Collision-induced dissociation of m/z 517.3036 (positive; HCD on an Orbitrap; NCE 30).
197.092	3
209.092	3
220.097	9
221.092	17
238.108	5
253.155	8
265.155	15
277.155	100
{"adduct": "[M+H]+", "candidate_formulas": "C27H40N4O6 (+3.0 ppm), C23H45FO11 (+3.4 ppm), C19H44N6O8S (+4.2 ppm); 90 CHNOPSFCl formulas within 5 ppm", "formula": "C27H40N4O6", "smiles": "CCCCN1C(=O)C(=CC=CC2C(=O)N(CCCC)C(=O)N(CCCC)C2=O)C(=O)N(CCCC)C1=O", "name": "DiBAC4(3)"}
